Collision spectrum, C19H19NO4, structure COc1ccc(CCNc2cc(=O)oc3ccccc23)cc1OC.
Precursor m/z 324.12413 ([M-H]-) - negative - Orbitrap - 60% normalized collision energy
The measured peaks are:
41.00276 (61), 93.03393 (30), 117.03386 (42), 118.02915 (458), 121.02882 (999), 136.05218 (290), 146.02391 (111), 160.03958 (108), 161.04741 (64), 173.04721 (20)
